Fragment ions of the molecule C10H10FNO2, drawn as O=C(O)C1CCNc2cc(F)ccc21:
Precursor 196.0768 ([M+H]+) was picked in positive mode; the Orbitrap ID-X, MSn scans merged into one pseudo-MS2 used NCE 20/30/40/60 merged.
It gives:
95.0491   6
103.0542   11 (C8H7+)
107.0291   14 (C7H4F+)
108.0369   11 (C7H5F+)
123.0604   5 (C8H8F+)
130.0651   11 (C9H8N+)
135.0478   32 (C8H6FN+)
150.0713   100 (C9H9FN+)
